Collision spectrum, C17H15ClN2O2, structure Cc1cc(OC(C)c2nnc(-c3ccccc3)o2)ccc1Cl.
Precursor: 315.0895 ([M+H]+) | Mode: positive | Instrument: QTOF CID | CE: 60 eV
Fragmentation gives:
TALL (over 30%): [77.039 [C6H5+],105.034 [C7H5O+]]
MEDIUM (5 to 30%): [91.042,104.051,115.054 [C9H7+],118.053 [C7H6N2+],125.016 [C7H6Cl+],173.071 [C10H9N2O+]]
